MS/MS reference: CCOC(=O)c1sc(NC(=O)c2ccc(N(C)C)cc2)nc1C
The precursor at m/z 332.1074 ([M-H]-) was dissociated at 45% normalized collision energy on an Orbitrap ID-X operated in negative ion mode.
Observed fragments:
strong (>30%): 184.031 188.083
medium (5-30%): 260.087
